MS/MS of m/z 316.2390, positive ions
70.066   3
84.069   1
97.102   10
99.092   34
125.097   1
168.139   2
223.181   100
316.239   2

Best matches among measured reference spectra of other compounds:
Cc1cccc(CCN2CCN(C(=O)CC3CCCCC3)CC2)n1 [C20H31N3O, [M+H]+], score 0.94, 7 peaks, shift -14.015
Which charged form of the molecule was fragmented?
[M+H]+
exact_mass_neutral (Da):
315.2311
Formula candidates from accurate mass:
C16H30FN3O2 (-1.5 ppm), C19H29N3O (+2.1 ppm), C18H34ClNO (-3.7 ppm), C12H26FN9 (+7.0 ppm), C16H33N3OS (-8.6 ppm); 8 CHNOPSFCl formulas within 10 ppm
So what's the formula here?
C19H29N3O
Write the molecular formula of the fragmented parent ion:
C19H30N3O+
Can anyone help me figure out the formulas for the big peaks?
223.181 C13H23N2O+, 99.092 C5H11N2+, 97.102 C7H13+
Interpret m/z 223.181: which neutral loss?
C6H7N
Best-matching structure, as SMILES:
O=C(CC1CCCCC1)N1CCN(CCc2ccncc2)CC1
MS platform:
Bruker timsTOF Pro 2
Collision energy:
20/40/60 eV combined
CCS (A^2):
180.3
